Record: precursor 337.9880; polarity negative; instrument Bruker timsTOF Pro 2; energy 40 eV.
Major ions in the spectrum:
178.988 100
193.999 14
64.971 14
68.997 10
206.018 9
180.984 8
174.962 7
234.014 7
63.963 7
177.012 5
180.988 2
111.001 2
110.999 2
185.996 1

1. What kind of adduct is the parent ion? [M-H]-
2. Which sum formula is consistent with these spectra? C12H9ClF3NO3S
3. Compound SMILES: O=S(=O)(NCc1ccco1)c1ccc(Cl)cc1C(F)(F)F
